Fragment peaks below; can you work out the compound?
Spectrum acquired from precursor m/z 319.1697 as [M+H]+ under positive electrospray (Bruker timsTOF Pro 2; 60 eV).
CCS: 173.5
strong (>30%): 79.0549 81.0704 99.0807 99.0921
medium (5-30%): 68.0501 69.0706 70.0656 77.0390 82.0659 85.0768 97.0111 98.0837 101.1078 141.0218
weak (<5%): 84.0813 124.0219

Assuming [M+H]+, subtracting the adduct gives 319.1697 - 1.0073 = 318.1624 Da for the neutral.
Note: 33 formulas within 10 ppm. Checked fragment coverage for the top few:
C12H20F2N6O2 +2.7 ppm, 100%
C14H26N2O4S +3.4 ppm, 100%
C14H27ClN4S -6.5 ppm, 100%
Fragment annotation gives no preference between C14H26N2O4S and C12H20F2N6O2; C14H26N2O4S is the formula (+3.4 ppm, RDBE 3).
Peak-by-peak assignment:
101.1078 C5H13N2+, loss of C9H14O4S
99.0921 C5H11N2+, loss of C9H16O4S
99.0807 C6H11O+, loss of C8H16N2O3S
97.0111 C5H5S+, loss of C9H22N2O4
82.0659 C5H8N+, loss of C9H19NO4S
81.0704 C6H9+, loss of C8H18N2O4S
79.0549 C6H7+, loss of C8H20N2O4S
70.0656 C4H8N+, loss of C10H19NO4S
69.0706 C5H9+, loss of C9H18N2O4S
Our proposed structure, CCC(=O)N1CCCN(S(=O)(=O)CC2CCOCC2)CC1, matches the formula C14H26N2O4S.
